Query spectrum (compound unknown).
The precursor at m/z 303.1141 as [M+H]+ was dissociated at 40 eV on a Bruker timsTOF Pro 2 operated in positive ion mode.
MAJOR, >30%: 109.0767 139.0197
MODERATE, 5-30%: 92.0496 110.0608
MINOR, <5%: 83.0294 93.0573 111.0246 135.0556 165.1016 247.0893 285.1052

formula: C16H15FN2O3
name: 2-fluoro-4-hydroxy-N-(3-propanamidophenyl)benzamide
smiles: CCC(=O)Nc1cccc(NC(=O)c2ccc(O)cc2F)c1
